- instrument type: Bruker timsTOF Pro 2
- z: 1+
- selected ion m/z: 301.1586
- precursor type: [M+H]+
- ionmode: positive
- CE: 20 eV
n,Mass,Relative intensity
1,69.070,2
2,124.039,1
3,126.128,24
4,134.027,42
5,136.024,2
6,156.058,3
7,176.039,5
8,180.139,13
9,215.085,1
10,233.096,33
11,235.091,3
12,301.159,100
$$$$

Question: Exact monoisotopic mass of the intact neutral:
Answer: 300.1508
Question: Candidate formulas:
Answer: C14H24N2O3S (+1.9 ppm), C11H23ClF2N4O (-5.1 ppm), C10H24N2O8 (-6.5 ppm), C13H27Cl2FN2 (-7.4 ppm); 28 CHNOPSFCl formulas within 10 ppm
Question: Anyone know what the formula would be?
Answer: C14H24N2O3S
Question: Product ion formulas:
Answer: 233.096 C9H17N2O3S+; 180.139 C11H18NO+; 176.039 C6H10NO3S+; 134.027 C4H8NO2S+; 126.128 C8H16N+
Question: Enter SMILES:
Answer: CC(C1CC1)N(C(=O)CCN1CCCS1(=O)=O)C1CC1
Question: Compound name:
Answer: N-cyclopropyl-N-(1-cyclopropylethyl)-3-(1,1-dioxo-1lambda6,2-thiazolidin-2-yl)propanamide
